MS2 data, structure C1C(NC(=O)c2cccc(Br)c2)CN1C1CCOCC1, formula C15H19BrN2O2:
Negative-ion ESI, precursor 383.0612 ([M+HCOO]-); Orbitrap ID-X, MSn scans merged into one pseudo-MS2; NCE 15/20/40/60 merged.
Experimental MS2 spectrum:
<pre>
44.9977(37)
78.9187(63)
223.9714(31)
337.0551(100)
</pre>
